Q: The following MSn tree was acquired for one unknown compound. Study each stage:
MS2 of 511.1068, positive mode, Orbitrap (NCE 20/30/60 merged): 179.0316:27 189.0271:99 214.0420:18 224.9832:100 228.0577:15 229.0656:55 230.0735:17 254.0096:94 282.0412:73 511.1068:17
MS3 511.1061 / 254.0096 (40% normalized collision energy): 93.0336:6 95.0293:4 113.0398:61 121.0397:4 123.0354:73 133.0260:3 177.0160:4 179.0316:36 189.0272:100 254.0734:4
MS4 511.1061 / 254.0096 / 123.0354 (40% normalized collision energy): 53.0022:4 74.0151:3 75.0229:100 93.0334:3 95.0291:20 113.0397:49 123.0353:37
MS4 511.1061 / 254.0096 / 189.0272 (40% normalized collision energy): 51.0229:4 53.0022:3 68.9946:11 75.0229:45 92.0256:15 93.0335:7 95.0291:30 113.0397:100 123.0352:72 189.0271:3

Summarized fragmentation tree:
C24H23ClF3N2O3S+, minus C16H16ClN gives C8H7F3NO3S+
{"adduct": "[M+H]+", "formula": "C24H22ClF3N2O3S", "smiles": "C1Cc2ccc(Cl)cc2N(CCCNS(=O)(=O)c2ccc(OC(F)(F)F)cc2)c2ccccc21", "name": "RTC-5"}
